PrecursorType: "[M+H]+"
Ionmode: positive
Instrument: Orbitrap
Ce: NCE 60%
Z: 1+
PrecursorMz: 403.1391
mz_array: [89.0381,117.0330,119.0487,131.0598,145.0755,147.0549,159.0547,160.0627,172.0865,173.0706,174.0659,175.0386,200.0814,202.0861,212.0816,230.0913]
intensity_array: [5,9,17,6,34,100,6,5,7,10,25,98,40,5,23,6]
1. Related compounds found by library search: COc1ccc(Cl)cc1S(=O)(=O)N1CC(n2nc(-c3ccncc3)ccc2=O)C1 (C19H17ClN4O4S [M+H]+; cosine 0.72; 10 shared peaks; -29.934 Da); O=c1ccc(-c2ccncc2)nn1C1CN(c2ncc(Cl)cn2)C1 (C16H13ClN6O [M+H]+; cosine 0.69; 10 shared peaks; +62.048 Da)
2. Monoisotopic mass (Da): 402.1328
3. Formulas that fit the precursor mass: C23H19FN4S (+0.9 ppm), C22H18N4O4 (-2.4 ppm), C14H20ClFN8O3 (-3.2 ppm); 85 CHNOPSFCl formulas within 5 ppm
4. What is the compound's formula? C22H18N4O4
5. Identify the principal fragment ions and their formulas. 200.0814 C11H10N3O+; 175.0386 C10H7O3+; 174.0659 C9H8N3O+
6. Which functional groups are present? amide, methoxy, benzene ring, pyridine, furan
7. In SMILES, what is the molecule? COc1cccc2cc(C(=O)N3CC(n4nc(-c5ccncc5)ccc4=O)C3)oc12
